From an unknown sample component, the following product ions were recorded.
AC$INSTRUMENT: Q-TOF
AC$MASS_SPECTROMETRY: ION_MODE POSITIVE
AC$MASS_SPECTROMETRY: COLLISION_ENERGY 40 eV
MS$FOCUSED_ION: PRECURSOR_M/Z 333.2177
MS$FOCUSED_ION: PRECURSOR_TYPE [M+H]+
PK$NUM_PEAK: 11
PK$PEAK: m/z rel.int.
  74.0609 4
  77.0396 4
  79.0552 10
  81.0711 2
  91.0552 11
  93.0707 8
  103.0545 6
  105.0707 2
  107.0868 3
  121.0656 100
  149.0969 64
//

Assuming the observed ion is [M+H]+, M is 333.2177 - 1.0073 = 332.2104 Da.
Accurate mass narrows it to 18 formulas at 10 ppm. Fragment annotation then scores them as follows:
C12H28N8OS -0.8 ppm, 97%
C19H28N2O3 +1.3 ppm, 100%
C17H25FN6 -6.2 ppm, 98%
C15H24N8O +9.4 ppm, 100%
Coverage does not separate C19H28N2O3 from C15H24N8O; the formula is C19H28N2O3 (+1.3 ppm, RDBE 7).
Given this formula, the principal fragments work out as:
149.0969 C10H13O+, loss of C9H16N2O2
121.0656 C8H9O+, loss of C11H20N2O2
103.0545 C8H7+, loss of C11H22N2O3
93.0707 C7H9+, loss of C12H20N2O3
91.0552 C7H7+, loss of C12H22N2O3; benzyl/tropylium
79.0552 C6H7+, loss of C13H22N2O3
77.0396 C6H5+, loss of C13H24N2O3; phenyl
74.0609 C3H8NO+, loss of C16H21NO2
Proposed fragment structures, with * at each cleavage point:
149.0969 *C(C)c1ccc(OCC)cc1
121.0656 *c1ccc(OCC)cc1
103.0545 *c1ccc(C(*)C)cc1
79.0552 *c1ccc(*)cc1
The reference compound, CCOc1ccc(C(C)NC(=O)NC2CCOC(C3CC3)C2)cc1, has the formula C19H28N2O3.
